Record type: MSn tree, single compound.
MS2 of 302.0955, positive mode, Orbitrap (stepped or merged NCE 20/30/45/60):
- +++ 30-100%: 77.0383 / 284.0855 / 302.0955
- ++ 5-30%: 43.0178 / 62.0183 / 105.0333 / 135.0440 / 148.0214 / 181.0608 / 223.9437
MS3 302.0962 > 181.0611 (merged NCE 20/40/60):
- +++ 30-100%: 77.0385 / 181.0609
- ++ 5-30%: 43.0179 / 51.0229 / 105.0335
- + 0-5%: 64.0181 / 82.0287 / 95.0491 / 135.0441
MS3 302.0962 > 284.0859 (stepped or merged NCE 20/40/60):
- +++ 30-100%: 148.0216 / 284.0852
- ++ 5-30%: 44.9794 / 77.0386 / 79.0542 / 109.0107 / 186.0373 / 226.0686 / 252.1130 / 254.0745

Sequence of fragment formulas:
C15H16N3O2S+ -(H2O)-> C15H14N3OS+
Adduct: [M+H]+
Formula: C15H15N3O2S
Name: N-[2-(methylsulfanyl)phenyl]-5H,7H,8H-pyrano[4,3-c]pyridazine-3-carboxamide
Smiles: CSc1ccccc1NC(=O)c1cc2c(nn1)CCOC2
